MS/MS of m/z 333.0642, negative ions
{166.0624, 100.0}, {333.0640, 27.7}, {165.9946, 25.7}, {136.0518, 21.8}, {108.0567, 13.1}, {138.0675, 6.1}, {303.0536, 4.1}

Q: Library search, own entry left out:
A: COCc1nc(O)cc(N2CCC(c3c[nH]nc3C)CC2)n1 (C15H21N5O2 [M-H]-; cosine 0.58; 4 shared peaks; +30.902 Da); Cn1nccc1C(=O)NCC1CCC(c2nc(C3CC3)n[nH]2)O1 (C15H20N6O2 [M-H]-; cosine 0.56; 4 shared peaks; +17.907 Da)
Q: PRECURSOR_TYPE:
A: [M-H]-
Q: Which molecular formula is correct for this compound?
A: C12H13F3N4O2S
Q: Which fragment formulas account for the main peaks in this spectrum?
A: 303.0536 C11H10F3N4OS-; 166.0624 C7H8N3O2-; 165.9946 C5H3F3NS-; 138.0675 C6H8N3O-; 136.0518 C6H6N3O-; 108.0567 C5H6N3-
Q: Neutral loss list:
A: CH2O (formaldehyde) to 303.0536
Q: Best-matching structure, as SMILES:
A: c1(C)nc(C(F)(F)F)sc1C(=O)NC(CO)c1ccnn1C
Q: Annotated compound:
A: N-[2-hydroxy-1-(1-methyl-1H-pyrazol-5-yl)ethyl]-4-methyl-2-(trifluoromethyl)-1,3-thiazole-5-carboxamide
Q: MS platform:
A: Bruker timsTOF Pro 2
Q: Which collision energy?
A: 20 eV
Q: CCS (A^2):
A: 169.6
